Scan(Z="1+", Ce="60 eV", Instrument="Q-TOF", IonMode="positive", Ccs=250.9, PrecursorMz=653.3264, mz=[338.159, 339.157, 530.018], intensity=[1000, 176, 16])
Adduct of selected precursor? [2M+Na]+
Neutral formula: C16H21N5O2
What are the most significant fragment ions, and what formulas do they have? 338.159 C16H21N5NaO2+
